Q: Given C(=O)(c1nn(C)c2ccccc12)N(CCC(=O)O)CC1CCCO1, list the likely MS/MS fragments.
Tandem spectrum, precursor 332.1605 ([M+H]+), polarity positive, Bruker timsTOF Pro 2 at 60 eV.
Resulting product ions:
strong (>30%): 159.056
medium (5-30%): 77.039 104.050 131.061
weak (<5%): 129.045
Ion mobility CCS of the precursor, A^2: 176.8
